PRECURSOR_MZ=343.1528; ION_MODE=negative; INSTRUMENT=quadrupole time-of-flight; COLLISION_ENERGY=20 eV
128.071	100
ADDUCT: [M-H]-
CANDIDATE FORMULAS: C16H20N6O3 (+1.1 ppm), C14H19F3N6O (+8.2 ppm), C13H24N6O3S (-8.7 ppm); 58 CHNOPSFCl formulas within 10 ppm
FORMULA: C16H20N6O3
SMILES: c1(C)cc(C)nc(-n2nccc2NC(=O)N2CCC(C)(C(=O)O)C2)n1
